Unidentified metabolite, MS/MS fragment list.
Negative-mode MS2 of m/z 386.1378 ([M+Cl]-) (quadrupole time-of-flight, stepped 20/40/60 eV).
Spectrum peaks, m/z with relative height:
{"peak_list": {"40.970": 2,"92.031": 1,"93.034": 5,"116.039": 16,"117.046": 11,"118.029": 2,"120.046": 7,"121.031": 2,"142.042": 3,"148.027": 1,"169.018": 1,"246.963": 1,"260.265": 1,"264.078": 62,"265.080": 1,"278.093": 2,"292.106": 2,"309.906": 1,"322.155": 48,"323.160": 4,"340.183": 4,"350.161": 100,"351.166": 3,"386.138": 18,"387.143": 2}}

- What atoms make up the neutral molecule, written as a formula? C19H21N5O2
- Proposed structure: COc1ccc(C(NC(=O)c2cccc(-n3cnnn3)c2)C(C)C)cc1
